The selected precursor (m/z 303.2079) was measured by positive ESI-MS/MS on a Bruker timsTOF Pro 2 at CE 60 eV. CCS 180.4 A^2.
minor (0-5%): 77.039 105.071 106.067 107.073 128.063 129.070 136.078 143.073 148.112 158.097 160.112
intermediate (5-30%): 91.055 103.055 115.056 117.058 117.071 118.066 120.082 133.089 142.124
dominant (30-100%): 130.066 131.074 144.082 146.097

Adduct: [M+H]+
Assign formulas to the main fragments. 146.097 C10H12N+; 144.082 C10H10N+; 131.074 C9H9N+; 130.066 C9H8N+; 120.082 C8H10N+; 118.066 C8H8N+; 117.058 C8H7N+; 115.056 C9H7+
Elemental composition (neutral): C18H26N2O2
Assigned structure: CC1COCCN(C(=O)C2(c3ccc(N(C)C)cc3)CC2)C1
